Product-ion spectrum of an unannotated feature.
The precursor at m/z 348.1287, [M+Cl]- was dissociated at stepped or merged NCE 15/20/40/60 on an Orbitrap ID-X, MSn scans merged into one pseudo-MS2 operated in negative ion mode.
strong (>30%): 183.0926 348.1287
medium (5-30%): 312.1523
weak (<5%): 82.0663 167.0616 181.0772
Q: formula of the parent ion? C18H20ClFN3O-. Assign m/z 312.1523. C18H19FN3O-. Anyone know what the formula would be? C18H20FN3O. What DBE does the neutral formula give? 10. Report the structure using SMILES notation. Cc1cc(NC(=O)NC2CC(C)(F)C2)ccc1-c1ccncc1.
